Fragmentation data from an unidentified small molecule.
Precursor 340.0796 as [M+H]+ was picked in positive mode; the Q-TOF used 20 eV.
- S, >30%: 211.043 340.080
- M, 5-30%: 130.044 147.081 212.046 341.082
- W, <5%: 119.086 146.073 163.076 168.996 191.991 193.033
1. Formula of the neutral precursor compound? C14H17N3O3S2
2. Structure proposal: CCc1nnc(NS(=O)(=O)c2cccc3c2OC(C)(C)C3)s1
